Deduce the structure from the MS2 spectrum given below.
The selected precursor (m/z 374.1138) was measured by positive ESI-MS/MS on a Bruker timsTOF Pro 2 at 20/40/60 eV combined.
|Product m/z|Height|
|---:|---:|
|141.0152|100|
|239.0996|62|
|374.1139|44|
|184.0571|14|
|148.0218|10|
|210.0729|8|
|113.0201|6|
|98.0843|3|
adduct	[M+H]+
formula	C19H17F2N3OS
smiles	O=C(c1ccc(F)cc1F)N1CCN(Cc2nc3ccccc3s2)CC1
